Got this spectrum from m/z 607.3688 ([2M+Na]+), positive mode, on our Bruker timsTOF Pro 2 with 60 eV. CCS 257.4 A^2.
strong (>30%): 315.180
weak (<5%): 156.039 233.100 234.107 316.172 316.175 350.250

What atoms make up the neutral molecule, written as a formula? C15H24N4O2. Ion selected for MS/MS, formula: C30H48N8NaO4+. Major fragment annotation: 315.180 C15H24N4NaO2+.
